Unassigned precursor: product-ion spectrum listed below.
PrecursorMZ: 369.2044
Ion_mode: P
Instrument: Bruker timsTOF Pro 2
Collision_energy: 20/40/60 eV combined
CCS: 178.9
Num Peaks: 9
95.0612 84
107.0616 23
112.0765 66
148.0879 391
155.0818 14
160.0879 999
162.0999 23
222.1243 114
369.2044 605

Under [M+H]+, neutral M equals 369.2044 - 1.0073 = 368.1971 Da.
Taking C19H24N6O2 from the 53 candidates at 10 ppm (+2.9 ppm error, RDBE 11).
Product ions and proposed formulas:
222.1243 C11H16N3O2+, loss of C8H9N3
160.0879 C9H10N3+, loss of C10H15N3O2
148.0879 C8H10N3+, loss of C11H15N3O2
112.0765 C6H10NO+, loss of C13H15N5O
95.0612 C5H7N2+, loss of C14H18N4O2
Cleavage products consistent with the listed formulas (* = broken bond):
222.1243 *CN1CCOC(C)C1c1nc(C2CC2)no1
160.0879 *Cc1cnc2nc(C)cc(C)n12
148.0879 *c1cnc2nc(C)cc(C)n12
112.0765 *CN1CCOC(C)C1*
Formula C19H24N6O2 - structure Cc1cc(C)n2c(CN3CCOC(C)C3c3nc(C4CC4)no3)cnc2n1.
